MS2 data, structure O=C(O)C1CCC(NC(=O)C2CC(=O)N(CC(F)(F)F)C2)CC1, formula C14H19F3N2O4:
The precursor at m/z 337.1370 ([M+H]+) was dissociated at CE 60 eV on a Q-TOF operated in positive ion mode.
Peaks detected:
126.0921 100 C7H12NO+
81.0711 22 C6H9+
112.0378 13 C3H5F3N+
83.0868 10 C6H11+
110.0222 10 C3H3F3N+
79.0556 8
92.0319 7 C3H4F2N+
146.0421 6
Collision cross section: 168.7
